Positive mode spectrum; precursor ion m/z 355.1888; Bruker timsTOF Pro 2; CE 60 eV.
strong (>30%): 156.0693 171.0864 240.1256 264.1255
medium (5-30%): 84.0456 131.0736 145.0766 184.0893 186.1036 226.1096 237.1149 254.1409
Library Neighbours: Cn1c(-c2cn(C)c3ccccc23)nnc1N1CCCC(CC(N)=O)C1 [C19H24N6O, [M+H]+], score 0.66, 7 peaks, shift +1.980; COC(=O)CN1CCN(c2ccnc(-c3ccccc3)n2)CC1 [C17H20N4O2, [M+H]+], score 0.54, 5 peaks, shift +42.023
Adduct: [M+H]+
Formula: C18H22N6O2
Fragments: 264.1255 C15H14N5+; 240.1256 C13H14N5+; 226.1096 C12H12N5+
Smiles: Cn1c(-c2cn(C)c3ccccc23)nnc1N1CCOC(CC(N)=O)C1
